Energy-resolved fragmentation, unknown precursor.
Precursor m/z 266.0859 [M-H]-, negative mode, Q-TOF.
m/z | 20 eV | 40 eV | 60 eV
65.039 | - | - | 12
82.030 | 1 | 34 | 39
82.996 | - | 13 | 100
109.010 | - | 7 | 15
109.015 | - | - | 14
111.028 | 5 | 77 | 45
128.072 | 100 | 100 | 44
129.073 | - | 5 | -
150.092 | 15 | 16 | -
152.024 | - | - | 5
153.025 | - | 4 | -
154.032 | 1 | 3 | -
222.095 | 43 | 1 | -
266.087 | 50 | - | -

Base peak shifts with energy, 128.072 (C6H10NO2-) first, then 82.996 (C4H3S-) at the top of the ramp.
1. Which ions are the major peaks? 222.095 C12H16NOS-; 150.092 C9H12NO-; 128.072 C6H10NO2-; 111.028 C6H7S-; 109.015 C5H3NO2-; 109.010 C6H5S-; 82.996 C4H3S-; 82.030 C4H4NO-
2. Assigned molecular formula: C13H17NO3S
3. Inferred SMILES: O=C(O)C1CCCN(C(=O)CCc2cccs2)C1
4. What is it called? (3S)-1-[3-(thiophen-2-yl)propanoyl]piperidine-3-carboxylic acid
